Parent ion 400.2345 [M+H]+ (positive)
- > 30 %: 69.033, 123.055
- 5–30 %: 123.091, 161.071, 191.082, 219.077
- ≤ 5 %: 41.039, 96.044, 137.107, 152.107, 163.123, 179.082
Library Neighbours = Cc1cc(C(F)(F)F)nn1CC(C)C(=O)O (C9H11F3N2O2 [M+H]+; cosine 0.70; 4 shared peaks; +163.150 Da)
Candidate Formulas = C13H31ClFN9O2 (-0.3 ppm), C21H29N5O3 (+0.5 ppm), C15H35Cl2N7O (-2.0 ppm), C20H34ClN3O3 (-4.1 ppm), C21H32ClF2N3 (+4.9 ppm); 26 CHNOPSFCl formulas within 5 ppm
Formula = C21H29N5O3
Smiles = Cc1nn(C)c(C)c1CCCN(C)C(=O)COc1ccc(NC(=O)C2CC2)cn1
Name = N-[6-({METHYL[3-(1,3,5-TRIMETHYL-1H-PYRAZOL-4-YL)PROPYL]CARBAMOYL}METHOXY)PYRIDIN-3-YL]CYCLOPROPANECARBOXAMIDE
Instrument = Orbitrap ID-X
Collision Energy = 60% (normalized)
